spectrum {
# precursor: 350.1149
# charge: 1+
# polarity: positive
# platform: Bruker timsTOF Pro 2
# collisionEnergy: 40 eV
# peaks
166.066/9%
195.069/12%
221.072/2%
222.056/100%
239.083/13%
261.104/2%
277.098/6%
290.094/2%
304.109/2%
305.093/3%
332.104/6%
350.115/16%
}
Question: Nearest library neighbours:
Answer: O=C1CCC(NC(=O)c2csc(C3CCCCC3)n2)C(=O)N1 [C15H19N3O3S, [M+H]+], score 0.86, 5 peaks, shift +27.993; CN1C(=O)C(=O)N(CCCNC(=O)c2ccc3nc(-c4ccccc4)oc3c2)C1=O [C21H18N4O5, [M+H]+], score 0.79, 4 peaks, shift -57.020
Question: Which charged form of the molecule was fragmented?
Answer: [M+H]+
Question: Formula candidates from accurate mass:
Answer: C16H16FN3O5 (+0.6 ppm), C19H15N3O4 (+3.9 ppm), C15H17FN5O2P (-7.9 ppm), C9H16F5N7S (-9.1 ppm); 88 CHNOPSFCl formulas within 10 ppm
Question: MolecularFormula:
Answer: C19H15N3O4
Question: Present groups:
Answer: amide, imide, benzene ring
Question: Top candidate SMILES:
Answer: O=C1CCC(NC(=O)c2ccc3nc(-c4ccccc4)oc3c2)C(=O)N1
